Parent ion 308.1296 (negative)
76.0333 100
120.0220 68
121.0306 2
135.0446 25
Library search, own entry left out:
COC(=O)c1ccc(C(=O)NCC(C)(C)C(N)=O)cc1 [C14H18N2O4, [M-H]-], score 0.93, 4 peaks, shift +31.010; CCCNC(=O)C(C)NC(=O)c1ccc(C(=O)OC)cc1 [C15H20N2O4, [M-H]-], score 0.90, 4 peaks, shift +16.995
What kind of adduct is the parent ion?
[M-H]-
Formula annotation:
C19H19NO3
Structure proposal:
c1ccc(C(NC(=O)c2ccc(C(=O)OC)cc2)C2CC2)cc1
Instrument:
Bruker timsTOF Pro 2
Energy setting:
60 eV
CCS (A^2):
182.1
